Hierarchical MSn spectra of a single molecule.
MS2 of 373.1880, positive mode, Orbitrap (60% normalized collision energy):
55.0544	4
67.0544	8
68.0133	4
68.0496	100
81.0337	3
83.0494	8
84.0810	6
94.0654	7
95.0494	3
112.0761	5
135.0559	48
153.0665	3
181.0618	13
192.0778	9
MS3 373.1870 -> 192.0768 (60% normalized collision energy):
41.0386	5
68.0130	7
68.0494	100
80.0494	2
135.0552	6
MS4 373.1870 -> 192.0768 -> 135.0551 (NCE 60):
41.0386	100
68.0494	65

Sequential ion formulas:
C19H25N4O4+ -(C10H15NO2)-> C9H10N3O2+ -(C2H3NO)-> C7H7N2O+
Question: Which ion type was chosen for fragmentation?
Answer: [M+H]+
Question: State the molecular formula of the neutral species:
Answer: C19H24N4O4
Question: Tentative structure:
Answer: O=C(c1cc(=O)[nH]c(C2CC2)n1)N1CC2COCC2(C(=O)N2CCCC2)C1
